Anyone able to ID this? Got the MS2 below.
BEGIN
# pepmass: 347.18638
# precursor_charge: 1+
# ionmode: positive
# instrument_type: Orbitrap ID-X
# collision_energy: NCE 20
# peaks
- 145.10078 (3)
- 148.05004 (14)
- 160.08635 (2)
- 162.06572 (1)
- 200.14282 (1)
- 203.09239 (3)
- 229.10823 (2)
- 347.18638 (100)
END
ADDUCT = [M+H]+
NEUTRAL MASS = 346.1794
PRECURSOR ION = C21H23N4O+
FRAGMENTS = 203.09239 C10H11N4O+, 148.05004 C7H6N3O+, 145.10078 C11H13+
FORMULA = C21H22N4O
RDBE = 13
GROUPS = amide; benzene ring; imidazole; pyrimidine
SMILES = Cc1ccccc1C1CC(N(C(=O)c2cnc3nccn3c2)C2CC2)C1
